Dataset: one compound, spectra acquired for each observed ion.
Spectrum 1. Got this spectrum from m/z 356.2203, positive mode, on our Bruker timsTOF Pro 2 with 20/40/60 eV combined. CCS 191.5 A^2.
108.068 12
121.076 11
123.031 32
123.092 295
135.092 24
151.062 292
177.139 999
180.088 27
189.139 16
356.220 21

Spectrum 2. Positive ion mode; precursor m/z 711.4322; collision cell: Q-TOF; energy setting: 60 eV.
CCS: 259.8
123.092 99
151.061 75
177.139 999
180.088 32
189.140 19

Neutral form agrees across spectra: 355.2130 from 356.2203 as [M+H]+; 355.2125 from 711.4322 as [2M+H]+.
Elemental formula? C18H25N7O. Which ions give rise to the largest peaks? from the [2M+H]+ precursor, 180.088 C7H10N5O+, 177.139 C11H17N2+, 151.061 C6H7N4O+, 123.092 C7H11N2+. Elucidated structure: C1(c2nccn2CC2CC2)N(C(=O)c2nc3n(n2)CCCN3)CC1(C)C.
